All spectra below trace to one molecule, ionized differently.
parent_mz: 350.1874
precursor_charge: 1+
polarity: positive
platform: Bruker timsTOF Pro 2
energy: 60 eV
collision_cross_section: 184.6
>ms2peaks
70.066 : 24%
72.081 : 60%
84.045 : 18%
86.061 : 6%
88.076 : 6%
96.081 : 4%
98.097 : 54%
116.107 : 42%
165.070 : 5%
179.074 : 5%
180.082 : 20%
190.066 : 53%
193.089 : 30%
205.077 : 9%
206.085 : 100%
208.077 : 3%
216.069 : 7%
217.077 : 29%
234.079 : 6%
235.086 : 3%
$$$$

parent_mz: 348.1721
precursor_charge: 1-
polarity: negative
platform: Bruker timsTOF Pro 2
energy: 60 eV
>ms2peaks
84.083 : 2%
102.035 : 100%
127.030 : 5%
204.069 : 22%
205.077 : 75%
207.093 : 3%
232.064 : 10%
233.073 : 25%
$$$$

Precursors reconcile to 349.1801 from 350.1874 as [M+H]+, 349.1794 from 348.1721 as [M-H]-.
Question: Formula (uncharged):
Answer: C21H23N3O2
Question: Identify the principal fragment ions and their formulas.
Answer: from the [M+H]+ precursor, 206.085 C14H10N2+, 190.066 C14H8N+, 116.107 C6H14NO+, 98.097 C6H12N+, 72.081 C4H10N+
Question: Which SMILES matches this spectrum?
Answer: CC1CN(C(=O)Nc2c(-c3ccccc3)[nH]c3ccccc23)CCCO1
Question: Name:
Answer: 2-methyl-N-(2-phenyl-1H-indol-3-yl)-1,4-oxazepane-4-carboxamide
